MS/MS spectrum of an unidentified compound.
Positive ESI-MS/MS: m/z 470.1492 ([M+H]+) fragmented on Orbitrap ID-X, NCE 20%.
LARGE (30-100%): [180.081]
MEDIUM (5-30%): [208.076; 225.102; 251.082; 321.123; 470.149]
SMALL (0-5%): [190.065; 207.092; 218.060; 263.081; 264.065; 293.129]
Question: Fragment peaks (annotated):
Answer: 321.123 C19H17N2O3+, 251.082 C15H11N2O2+, 225.102 C14H13N2O+, 208.076 C14H10NO+, 180.081 C13H10N+
Question: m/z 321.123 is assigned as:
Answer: C19H17N2O3+
Question: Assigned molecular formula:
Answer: C22H20F5N3O3
Question: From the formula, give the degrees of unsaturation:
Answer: 12
Question: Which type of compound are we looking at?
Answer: Benzazepines / Dibenzazepines
Question: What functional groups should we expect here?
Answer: amide; lactam; benzene ring; trifluoromethyl
Question: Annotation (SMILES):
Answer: C1(=O)Nc2ccccc2-c2ccccc2C1NC(=O)C(C)(C)C(=O)NCC(F)(F)C(F)(F)F
